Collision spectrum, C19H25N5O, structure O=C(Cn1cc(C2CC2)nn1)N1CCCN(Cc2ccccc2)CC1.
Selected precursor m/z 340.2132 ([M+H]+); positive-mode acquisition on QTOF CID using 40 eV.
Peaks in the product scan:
# strong
91.0547
# medium
94.0657, 96.0816, 98.0842, 191.1549
# weak
97.0762, 99.0918, 132.0815, 146.0975, 150.0669, 163.1229, 189.1390
